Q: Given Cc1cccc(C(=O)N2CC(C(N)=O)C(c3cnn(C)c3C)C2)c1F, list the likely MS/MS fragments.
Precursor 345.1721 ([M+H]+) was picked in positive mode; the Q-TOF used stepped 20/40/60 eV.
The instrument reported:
big peaks: 137.040	109.045. mid-size peaks: 345.173	328.146	147.092	109.076	83.029. small peaks: 300.150	274.135	192.113	180.114	175.087	163.087.
Collision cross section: 182.8
